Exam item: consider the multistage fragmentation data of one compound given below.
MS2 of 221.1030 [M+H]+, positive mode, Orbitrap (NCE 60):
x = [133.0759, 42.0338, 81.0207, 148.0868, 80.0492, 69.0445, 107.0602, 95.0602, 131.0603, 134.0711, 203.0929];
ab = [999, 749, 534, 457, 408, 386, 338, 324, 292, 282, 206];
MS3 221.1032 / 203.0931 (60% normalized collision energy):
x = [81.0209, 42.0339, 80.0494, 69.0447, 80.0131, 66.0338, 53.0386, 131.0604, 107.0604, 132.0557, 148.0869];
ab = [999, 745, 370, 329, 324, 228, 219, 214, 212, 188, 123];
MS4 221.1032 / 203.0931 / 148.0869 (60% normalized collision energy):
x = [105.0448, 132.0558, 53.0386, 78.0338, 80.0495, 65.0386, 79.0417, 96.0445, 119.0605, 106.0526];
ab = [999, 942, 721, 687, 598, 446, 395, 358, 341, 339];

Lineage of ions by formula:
C10H13N4O2+, minus H2O gives C10H11N4O+, minus C2HNO gives C8H10N3+
{"formula": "C10H12N4O2", "smiles": "Cc1cnn(-c2c(C(=O)O)c(C)nn2C)c1"}
